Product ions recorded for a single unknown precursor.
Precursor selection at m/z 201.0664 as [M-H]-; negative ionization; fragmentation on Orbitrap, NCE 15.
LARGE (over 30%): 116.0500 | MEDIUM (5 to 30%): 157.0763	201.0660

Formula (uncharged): C11H10N2O2
Structure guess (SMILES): Cc1ccn(-c2ccccc2C(=O)O)n1
